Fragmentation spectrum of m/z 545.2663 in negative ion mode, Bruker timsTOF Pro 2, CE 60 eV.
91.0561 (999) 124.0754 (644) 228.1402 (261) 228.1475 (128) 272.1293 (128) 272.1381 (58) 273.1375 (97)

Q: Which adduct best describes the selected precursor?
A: [2M-H]-
Q: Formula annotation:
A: C16H19NO3
Q: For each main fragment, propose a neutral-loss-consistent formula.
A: 272.1293 C16H18NO3-; 228.1402 C15H18NO-; 124.0754 C7H10NO-; 91.0561 C7H7-
Q: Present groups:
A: carboxylic acid; amide; benzene ring
Q: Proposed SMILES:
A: O=C(O)c1cccc(CCNC(=O)C2CC2C2CC2)c1
